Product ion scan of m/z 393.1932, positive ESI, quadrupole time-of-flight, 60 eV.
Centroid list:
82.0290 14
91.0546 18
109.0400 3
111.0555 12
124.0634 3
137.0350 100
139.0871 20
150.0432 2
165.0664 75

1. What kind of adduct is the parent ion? [M+H]+
2. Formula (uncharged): C22H24N4O3
3. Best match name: (2S,3S)-2-(1-benzyl-1H-pyrazol-4-yl)-N-(1-ethyl-4-oxo-1,4-dihydropyridin-3-yl)oxolane-3-carboxamide
4. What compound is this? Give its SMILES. CCn1ccc(=O)c(NC(=O)C2CCOC2c2cnn(Cc3ccccc3)c2)c1
